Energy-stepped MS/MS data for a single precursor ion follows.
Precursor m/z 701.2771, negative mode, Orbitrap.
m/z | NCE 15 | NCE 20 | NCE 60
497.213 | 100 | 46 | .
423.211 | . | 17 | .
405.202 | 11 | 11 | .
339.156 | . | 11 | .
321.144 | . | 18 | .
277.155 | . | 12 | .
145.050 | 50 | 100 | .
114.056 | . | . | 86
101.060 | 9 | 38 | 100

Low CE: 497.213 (C23H33N2O10-) most intense. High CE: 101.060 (C5H9O2-) most intense.
1. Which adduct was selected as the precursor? [M+HCOO]-
2. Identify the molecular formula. C30H44N2O14
3. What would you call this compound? amyloid P-IN-1
4. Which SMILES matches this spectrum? O=C(OCOC(=O)C1CCCN1C(=O)CCCCC(=O)N1CCCC1C(=O)OCOC(=O)OC1CCOCC1)OC1CCOCC1
